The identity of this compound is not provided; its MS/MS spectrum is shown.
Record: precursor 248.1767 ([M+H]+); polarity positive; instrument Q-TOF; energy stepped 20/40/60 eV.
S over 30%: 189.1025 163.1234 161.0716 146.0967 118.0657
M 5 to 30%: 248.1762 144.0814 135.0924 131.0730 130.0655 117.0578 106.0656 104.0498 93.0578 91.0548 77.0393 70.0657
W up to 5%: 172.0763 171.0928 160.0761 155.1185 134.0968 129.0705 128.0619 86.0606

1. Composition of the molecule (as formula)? C14H21N3O
2. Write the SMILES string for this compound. CCCNC(=O)N1CCC(Nc2ccccc2)C1
